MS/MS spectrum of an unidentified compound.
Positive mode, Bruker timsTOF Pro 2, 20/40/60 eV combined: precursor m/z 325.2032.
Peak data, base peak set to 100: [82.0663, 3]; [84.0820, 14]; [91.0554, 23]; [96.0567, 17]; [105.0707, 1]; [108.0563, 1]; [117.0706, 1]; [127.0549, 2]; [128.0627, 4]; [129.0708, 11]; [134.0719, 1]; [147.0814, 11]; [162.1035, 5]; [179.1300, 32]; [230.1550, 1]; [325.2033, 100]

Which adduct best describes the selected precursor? [M+H]+. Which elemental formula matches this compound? C19H24N4O. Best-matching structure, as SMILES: O=C(CCCc1ccccc1)N1CCC(Nc2cccnn2)CC1. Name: 4-phenyl-1-{4-[(pyridazin-3-yl)amino]piperidin-1-yl}butan-1-one.
